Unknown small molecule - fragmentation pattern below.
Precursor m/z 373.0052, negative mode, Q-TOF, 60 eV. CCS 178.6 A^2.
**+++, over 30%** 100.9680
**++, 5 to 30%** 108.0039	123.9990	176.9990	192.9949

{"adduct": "[M-H]-", "formula": "C13H9F3N4O2S2", "smiles": "O=S(=O)(Nc1nnc2ccccn12)c1ccc(SC(F)(F)F)cc1", "name": "N-{[1,2,4]triazolo[4,3-a]pyridin-3-yl}-4-[(trifluoromethyl)sulfanyl]benzene-1-sulfonamide"}
